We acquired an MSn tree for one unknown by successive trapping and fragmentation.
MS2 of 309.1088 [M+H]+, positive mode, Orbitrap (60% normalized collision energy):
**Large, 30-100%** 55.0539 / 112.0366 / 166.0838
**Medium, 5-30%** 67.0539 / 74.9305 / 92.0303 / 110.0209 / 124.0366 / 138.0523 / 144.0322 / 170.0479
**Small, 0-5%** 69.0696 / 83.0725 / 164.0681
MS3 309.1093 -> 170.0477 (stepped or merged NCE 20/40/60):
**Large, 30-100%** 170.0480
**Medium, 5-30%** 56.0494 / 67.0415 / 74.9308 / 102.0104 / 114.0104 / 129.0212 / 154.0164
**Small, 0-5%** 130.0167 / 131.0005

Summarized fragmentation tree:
C12H17ClF3N4+ -(C5H8F3N)-> C7H9ClN3+
Question: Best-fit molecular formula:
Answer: C12H16ClF3N4
Question: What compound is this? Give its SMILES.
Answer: FC(F)(F)CN1CCC(N(C)c2ncc(Cl)cn2)CC1
